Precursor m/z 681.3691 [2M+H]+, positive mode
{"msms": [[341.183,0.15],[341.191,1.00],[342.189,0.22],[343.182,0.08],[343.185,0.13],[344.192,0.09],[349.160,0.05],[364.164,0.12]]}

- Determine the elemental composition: C17H28N2O3S
- Identify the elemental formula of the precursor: C34H57N4O6S2+
- MS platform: Bruker timsTOF Pro 2
- Collision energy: 20 eV
- Collision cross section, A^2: 252.6
